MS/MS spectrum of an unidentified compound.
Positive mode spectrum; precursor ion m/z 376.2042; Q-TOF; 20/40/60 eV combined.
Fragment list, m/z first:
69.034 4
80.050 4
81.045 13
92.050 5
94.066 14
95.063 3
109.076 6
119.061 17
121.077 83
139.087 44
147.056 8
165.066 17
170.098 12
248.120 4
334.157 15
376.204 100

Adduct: [M+H]+
Neutral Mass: 375.1958
Precursor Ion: C20H27FN3O3+
Fragments: 334.157 C17H21FN3O3+; 170.098 C9H13FNO+; 147.056 C8H7N2O+; 109.076 C6H9N2+; 94.066 C6H8N+; 92.050 C6H6N+; 81.045 C4H5N2+; 69.034 C4H5O+
Neutral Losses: C3H6 (propene) to 334.157
Formula: C20H26FN3O3
Rdbe: 9
Groups: amide, benzene ring, pyrazole, aryl fluoride
Smiles: CC(CNC(=O)C1CCOC1c1ccnn1C(C)C)Oc1ccccc1F
